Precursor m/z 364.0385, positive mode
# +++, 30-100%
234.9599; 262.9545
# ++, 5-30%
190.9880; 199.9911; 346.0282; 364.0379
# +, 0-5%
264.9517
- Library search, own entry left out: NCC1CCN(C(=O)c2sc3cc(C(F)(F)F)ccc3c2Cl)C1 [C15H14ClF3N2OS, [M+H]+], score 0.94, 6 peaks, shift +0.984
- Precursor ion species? [M+H]+
- Possible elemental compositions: C15H13ClF3NO2S (+1.3 ppm), C14H13F3NO3PS (+1.8 ppm), C20H11Cl2N3 (-4.9 ppm), C11H16Cl2FNO7 (+6.7 ppm); 139 CHNOPSFCl formulas within 10 ppm
- From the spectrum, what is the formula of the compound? C15H13ClF3NO2S
- Give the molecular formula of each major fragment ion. 346.0282 C15H12ClF3NOS+; 262.9545 C10H3ClF3OS+; 234.9599 C9H3ClF3S+
- Observed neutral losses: H2O (water) to 346.0282
- Candidate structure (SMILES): CC1(O)CCN(C(=O)c2sc3cc(C(F)(F)F)ccc3c2Cl)C1
- Can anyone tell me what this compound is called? 1-[3-chloro-6-(trifluoromethyl)-1-benzothiophene-2-carbonyl]-3-methylpyrrolidin-3-ol
- Instrument: Bruker timsTOF Pro 2
- CE: 20/40/60 eV combined
- CCS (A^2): 176.4
